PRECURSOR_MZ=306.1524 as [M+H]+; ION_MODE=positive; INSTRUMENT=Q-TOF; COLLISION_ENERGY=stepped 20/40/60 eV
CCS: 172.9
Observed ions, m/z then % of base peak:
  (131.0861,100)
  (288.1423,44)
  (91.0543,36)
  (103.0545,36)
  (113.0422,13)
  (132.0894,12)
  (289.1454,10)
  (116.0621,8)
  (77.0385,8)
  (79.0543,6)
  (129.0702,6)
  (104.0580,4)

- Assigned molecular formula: C17H23NO2S
- Which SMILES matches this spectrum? O=C(NCC1(O)CCSCC1)C1(c2ccccc2)CCC1
